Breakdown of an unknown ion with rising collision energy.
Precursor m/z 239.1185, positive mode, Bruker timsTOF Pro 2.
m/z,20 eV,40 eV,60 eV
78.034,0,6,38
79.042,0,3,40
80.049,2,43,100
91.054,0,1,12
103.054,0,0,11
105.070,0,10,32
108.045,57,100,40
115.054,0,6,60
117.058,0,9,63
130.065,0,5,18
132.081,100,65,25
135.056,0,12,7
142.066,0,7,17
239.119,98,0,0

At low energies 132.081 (C9H10N+) dominates the spectrum; 80.049 (C5H6N+) does so at high energies.
{"adduct": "[M+H]+", "formula": "C15H14N2O", "smiles": "O=C(c1cccnc1)N1CCc2ccccc2C1"}
